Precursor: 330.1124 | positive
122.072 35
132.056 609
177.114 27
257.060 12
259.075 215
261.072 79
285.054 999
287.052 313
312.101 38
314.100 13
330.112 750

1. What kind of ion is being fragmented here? [M+H]+
2. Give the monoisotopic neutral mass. 329.1043
3. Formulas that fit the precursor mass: C16H16ClN5O (+2.4 ppm), C16H18F3NOS (-3.0 ppm), C9H18F2N5O4P (-4.0 ppm), C11H13F6N5 (-7.3 ppm); 62 CHNOPSFCl formulas within 10 ppm
4. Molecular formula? C16H16ClN5O
5. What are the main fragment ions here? 312.101 C16H15ClN5+; 285.054 C14H10ClN4O+; 259.075 C13H12ClN4+; 132.056 C7H6N3+
6. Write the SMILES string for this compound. CCNC(=O)c1cc(Cl)ccc1NCc1cn2cccnc2n1
7. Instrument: Bruker timsTOF Pro 2
8. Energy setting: 20 eV
9. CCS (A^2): 176.8
